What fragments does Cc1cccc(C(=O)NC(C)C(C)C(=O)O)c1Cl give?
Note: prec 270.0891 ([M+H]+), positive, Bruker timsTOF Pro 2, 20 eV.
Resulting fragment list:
major (above 30% of base peak): 153.0106
moderate (5-30%): 83.0495 196.0532 252.0791
minor (below 5%): 170.0375
CCS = 156.5
